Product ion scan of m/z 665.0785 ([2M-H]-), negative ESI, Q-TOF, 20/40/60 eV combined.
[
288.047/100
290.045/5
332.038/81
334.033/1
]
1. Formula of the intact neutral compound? C13H16ClNO5S
2. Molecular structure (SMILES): Cc1cccc(Cl)c1S(=O)(=O)N1CCOCC1CC(=O)O
